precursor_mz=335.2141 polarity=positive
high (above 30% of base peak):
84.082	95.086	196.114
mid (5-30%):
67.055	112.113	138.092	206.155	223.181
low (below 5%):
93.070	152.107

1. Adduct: [M+H]+
2. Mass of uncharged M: 334.2057
3. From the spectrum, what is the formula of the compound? C19H27FN2O2
4. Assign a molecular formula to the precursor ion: C19H28FN2O2+
5. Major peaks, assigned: 196.114 C11H15FNO+; 112.113 C7H14N+; 95.086 C7H11+; 84.082 C5H10N+; 67.055 C5H7+
6. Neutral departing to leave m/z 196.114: C8H13NO
7. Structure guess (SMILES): NCC1CCC(C(=O)N2CCCC2COc2ccc(F)cc2)CC1
8. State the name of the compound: 1-[(1r,4r)-4-[(2S)-2-[(4-fluorophenoxy)methyl]pyrrolidine-1-carbonyl]cyclohexyl]methanamine
9. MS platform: Bruker timsTOF Pro 2
10. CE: 40 eV
11. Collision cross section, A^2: 186.2
